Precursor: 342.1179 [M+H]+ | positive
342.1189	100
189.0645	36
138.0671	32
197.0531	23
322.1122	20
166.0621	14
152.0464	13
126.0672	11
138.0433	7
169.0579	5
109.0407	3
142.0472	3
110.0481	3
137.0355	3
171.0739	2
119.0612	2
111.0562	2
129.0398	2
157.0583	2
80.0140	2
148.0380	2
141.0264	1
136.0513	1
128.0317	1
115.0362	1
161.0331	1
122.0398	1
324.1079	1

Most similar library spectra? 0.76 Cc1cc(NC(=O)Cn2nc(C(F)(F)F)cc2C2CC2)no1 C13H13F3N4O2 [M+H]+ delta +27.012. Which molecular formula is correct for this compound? C14H14F3N5O2. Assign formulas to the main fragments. 322.1122 C14H14F2N5O2+, 189.0645 C8H8F3N2+, 166.0621 C7H8N3O2+, 152.0464 C6H6N3O2+. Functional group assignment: amide, pyrazole, trifluoromethyl. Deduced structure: Cn1nc(NC(=O)Cn2nc(C(F)(F)F)c3c2CCC3)ccc1=O. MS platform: Bruker timsTOF Pro 2. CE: stepped 20/40/60 eV. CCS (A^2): 180.5.
